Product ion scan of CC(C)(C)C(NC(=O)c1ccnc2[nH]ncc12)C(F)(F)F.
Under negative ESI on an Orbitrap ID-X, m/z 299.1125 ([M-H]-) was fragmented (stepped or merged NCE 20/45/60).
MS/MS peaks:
68.9953(13)
91.0297(5)
118.0407(20)
136.0512(15)
202.0291(3)
229.1090(5)
239.0934(3)
242.0417(2)
259.1000(3)
299.1125(100)
